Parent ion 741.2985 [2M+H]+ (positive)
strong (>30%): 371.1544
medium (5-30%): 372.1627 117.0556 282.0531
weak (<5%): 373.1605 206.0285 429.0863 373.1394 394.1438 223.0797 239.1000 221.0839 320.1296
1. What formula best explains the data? C19H22N4O2S
2. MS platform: Bruker timsTOF Pro 2
3. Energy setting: 40 eV
4. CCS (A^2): 251.0
